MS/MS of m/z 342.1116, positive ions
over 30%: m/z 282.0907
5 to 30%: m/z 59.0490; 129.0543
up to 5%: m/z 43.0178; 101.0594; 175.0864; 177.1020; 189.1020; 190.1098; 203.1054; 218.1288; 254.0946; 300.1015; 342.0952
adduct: [M+H]+
formula: C14H19N3O5S
fragments: 282.0907 C12H16N3O3S+; 175.0864 C10H11N2O+; 129.0543 C6H9O3+; 59.0490 C3H7O+; 43.0178 C2H3O+
neutral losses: C2H4O2 (acetic acid) to 282.0907
smiles: CC(=O)OC(C)(C)C(=O)Nc1ccc2c(c1)N(C)S(=O)(=O)N2C
instrument: Orbitrap ID-X
collision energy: NCE 15%
